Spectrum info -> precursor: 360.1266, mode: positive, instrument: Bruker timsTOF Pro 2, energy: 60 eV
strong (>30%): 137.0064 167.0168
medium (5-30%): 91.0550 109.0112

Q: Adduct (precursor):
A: [M+H]+
Q: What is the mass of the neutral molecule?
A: 359.1191
Q: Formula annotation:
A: C19H21NO4S
Q: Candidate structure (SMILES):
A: c1cccc(C(CC)(CNC(=O)c2cc3c(s2)CCOC3)C(=O)O)c1
